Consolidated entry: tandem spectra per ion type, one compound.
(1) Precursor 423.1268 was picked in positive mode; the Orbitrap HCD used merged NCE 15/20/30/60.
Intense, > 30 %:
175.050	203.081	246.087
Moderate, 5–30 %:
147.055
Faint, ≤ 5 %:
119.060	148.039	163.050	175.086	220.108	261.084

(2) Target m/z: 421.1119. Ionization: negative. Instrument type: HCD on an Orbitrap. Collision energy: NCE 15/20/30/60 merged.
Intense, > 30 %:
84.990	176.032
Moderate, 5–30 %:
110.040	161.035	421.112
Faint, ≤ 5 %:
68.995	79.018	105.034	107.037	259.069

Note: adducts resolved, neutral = 422.1195 from 423.1268 as [M+H]+; 422.1192 from 421.1119 as [M-H]-.
1. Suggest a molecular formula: C19H17F3N4O4
2. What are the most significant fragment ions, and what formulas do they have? from the [M+H]+ precursor, 246.087 C12H12N3O3+; 203.081 C11H11N2O2+; 175.050 C9H7N2O2+; 163.050 C8H7N2O2+; 147.055 C8H7N2O+
3. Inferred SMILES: O=C(NCCCn1nc(-c2ccco2)ccc1=O)Nc1ccc(OC(F)(F)F)cc1
